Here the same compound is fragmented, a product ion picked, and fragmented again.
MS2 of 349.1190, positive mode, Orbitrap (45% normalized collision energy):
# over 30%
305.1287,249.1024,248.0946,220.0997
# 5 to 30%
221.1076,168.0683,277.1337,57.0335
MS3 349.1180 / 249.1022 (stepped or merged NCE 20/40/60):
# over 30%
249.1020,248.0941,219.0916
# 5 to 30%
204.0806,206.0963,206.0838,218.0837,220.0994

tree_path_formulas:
C20H17N2O4+, minus C4H4O3 gives C16H13N2O+
Ion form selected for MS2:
[M+H]+
Composition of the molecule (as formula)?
C20H16N2O4
Chemical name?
camptothecin
Which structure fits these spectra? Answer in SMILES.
CCC1(O)C(=O)OCc2c1cc1n(c2=O)Cc2cc3ccccc3nc2-1
